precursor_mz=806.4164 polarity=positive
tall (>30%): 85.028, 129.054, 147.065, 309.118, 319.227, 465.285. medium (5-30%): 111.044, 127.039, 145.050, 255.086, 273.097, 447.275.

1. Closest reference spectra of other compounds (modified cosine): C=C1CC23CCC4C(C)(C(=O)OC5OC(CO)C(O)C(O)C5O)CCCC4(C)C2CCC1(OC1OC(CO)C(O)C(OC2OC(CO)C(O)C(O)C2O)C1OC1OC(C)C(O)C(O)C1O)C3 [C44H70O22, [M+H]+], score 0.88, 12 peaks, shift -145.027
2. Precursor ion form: [M+NH4]+
3. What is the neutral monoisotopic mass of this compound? 788.3831
4. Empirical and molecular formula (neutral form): C38H60O17
5. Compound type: Prenol lipids
6. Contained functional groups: ester, alcohol, glycoside
7. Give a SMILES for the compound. C12(C)CCCC(C)(C(=O)OC3OC(CO)C(O)C(O)C3O)C1CCC13CC(=C)C(OC4OC(CO)C(O)C(O)C4OC4OC(C)C(O)C(O)C4O)(CCC12)C3
8. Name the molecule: Dulcoside A
9. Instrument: Orbitrap ID-X
10. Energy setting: NCE 20
